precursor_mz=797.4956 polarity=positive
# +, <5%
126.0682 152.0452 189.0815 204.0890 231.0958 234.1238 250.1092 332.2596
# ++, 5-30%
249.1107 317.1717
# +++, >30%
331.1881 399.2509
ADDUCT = [2M+H]+
FORMULA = C21H30N6O2
SMILES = Cc1c(NC(=O)c2cnn(CC(=O)NC3CCCCC3)c2)cnn1C1CCCC1
INSTRUMENT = Bruker timsTOF Pro 2
COLLISION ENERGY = 60 eV
CCS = 290.8
